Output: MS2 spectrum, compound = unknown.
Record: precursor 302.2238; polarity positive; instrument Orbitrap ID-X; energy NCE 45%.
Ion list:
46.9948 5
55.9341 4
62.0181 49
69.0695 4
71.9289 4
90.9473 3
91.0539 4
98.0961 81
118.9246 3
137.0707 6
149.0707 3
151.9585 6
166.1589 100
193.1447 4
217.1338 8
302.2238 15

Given [M+H]+, one obtains M = 302.2238 - 1.0073 = 301.2165 Da.
4 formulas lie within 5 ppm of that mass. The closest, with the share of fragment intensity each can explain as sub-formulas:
C15H28FN3O2 -0.1 ppm, 68%
C16H32NO2P -1.8 ppm, 65%
C18H27N3O +3.7 ppm, 72%
Preferred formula C18H27N3O -- +3.7 ppm, RDBE 7, strongest fragment support.
What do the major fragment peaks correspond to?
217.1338 C13H17N2O+, loss of C5H11N
166.1589 C11H20N+, loss of C7H8N2O
149.0707 C8H9N2O+, loss of C10H19N
137.0707 C7H9N2O+, loss of C11H19N
98.0961 C6H12N+, loss of C12H16N2O
91.0539 C7H7+, loss of C11H21N3O
69.0695 C5H9+, loss of C13H19N3O
Substructure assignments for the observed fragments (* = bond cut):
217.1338 *CCC(CC*)Cn1nc(C2CC2)ccc1=O
166.1589 *CC1CCN(C2CCCC2)CC1
149.0707 *Cn1nc(C2CC2)ccc1=O
137.0707 *n1nc(C2CC2)ccc1=O
Confirmed: C1CC1c1ccc(=O)n(CC2CCN(C3CCCC3)CC2)n1 (C18H27N3O).
